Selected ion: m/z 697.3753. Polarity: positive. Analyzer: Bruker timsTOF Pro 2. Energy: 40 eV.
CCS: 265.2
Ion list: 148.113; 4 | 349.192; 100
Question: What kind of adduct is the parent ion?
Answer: [2M+H]+
Question: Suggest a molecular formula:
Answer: C22H24N2O2
Question: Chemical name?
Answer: 1-{4-[2-oxo-2-(3-phenylpyrrolidin-1-yl)ethyl]phenyl}pyrrolidin-2-one
Question: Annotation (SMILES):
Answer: O=C(Cc1ccc(N2CCCC2=O)cc1)N1CCC(c2ccccc2)C1
